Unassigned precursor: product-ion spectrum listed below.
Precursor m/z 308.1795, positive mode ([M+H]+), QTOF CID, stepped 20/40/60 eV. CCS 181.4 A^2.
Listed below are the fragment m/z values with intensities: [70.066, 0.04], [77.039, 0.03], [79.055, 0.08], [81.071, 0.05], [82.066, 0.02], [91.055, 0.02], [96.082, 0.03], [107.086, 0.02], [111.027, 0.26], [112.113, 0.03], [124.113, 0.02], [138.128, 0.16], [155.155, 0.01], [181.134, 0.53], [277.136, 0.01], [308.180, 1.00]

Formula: C16H25N3OS
Name: 1-{9-methyl-9-azabicyclo[3.3.1]nonan-3-yl}-3-[(5-methylthiophen-2-yl)methyl]urea
Smiles: Cc1ccc(CNC(=O)NC2CC3CCCC(C2)N3C)s1
